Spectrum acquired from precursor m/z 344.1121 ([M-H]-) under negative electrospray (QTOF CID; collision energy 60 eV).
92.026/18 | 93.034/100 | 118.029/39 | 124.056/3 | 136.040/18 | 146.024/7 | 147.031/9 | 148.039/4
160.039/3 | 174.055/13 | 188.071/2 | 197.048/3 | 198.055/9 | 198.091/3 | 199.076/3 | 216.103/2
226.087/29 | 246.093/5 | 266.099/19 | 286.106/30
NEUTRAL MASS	345.1188
FORMULA	C16H18F3NO4
SMILES	O=C(O)COc1cccc(C(=O)NC2CCCCC2C(F)(F)F)c1
NAME	rac-2-(3-{[(1R,2S)-2-(trifluoromethyl)cyclohexyl]carbamoyl}phenoxy)acetic acid
